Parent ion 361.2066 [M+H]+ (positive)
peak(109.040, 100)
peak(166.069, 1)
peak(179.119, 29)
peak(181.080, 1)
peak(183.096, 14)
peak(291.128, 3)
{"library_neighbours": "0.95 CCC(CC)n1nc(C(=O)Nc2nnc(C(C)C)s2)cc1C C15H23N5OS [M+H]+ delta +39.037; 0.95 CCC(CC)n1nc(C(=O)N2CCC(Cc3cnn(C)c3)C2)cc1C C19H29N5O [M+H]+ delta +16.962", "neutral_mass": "360.1984", "formula": "C19H28N4OS", "precursor_ion": "C19H29N4OS+", "smiles": "CCC(CC)n1nc(C(=O)N2CCC(c3ncc(C)s3)CC2)cc1C", "instrument": "Bruker timsTOF Pro 2", "collision_energy": "40 eV", "ccs": "188.9"}
